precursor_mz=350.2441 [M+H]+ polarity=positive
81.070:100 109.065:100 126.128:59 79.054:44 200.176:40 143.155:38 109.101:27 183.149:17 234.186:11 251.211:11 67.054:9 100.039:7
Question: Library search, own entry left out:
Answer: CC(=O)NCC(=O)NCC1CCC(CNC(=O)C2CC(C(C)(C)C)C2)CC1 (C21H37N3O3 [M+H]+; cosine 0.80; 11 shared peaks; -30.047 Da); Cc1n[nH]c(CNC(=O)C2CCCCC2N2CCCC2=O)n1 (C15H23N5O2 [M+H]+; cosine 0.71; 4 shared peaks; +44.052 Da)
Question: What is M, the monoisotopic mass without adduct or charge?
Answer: 349.2365
Question: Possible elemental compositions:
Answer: C19H31N3O3 (+0.8 ppm), C16H32FN3O4 (-2.5 ppm), C19H34ClF2N (+5.8 ppm); 17 CHNOPSFCl formulas within 10 ppm
Question: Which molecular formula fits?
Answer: C19H31N3O3
Question: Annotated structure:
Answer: CC(=O)NCC(=O)NCC1CCC(CNC(=O)C2CC23CCC3)CC1
Question: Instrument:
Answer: Bruker timsTOF Pro 2
Question: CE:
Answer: 40 eV
Question: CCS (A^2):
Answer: 184.2
